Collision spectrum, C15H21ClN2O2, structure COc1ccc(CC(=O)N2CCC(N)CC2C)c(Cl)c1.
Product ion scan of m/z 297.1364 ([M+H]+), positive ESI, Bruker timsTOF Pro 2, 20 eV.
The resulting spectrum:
major [30-100%]: 98.097 [C6H12N+],155.027 [C8H8ClO+],297.137 [C15H22ClN2O2+]
moderate [5-30%]: 115.123 [C6H15N2+],280.111 [C15H19ClNO2+]
CCS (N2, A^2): 167.3
